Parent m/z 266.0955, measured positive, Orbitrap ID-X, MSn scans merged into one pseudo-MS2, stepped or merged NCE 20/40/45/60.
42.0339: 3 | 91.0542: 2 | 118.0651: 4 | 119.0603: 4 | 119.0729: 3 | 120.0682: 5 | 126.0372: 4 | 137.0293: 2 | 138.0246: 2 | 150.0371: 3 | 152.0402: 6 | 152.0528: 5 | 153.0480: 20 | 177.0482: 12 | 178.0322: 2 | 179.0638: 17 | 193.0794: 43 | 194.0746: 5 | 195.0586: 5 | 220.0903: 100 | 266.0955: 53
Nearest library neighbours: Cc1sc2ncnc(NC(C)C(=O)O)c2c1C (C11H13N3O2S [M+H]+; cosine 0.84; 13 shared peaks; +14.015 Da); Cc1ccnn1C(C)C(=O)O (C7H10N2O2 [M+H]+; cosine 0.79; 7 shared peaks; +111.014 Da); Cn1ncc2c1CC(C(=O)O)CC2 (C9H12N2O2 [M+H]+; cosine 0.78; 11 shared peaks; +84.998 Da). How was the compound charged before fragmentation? [M+H]+. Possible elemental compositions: C12H15N3O2S (-1.0 ppm), C6H14F3N3O5 (-1.3 ppm), C7H16ClN7S (+2.2 ppm), C12H12F5N (-2.9 ppm); 11 CHNOPSFCl formulas within 5 ppm. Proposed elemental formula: C12H15N3O2S. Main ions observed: 220.0903 C11H14N3S+, 194.0746 C9H12N3S+, 179.0638 C9H11N2S+, 177.0482 C9H9N2S+, 42.0339 C2H4N+. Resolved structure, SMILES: Cc1nc(NC(C)C(=O)O)c2c(C)c(C)sc2n1.
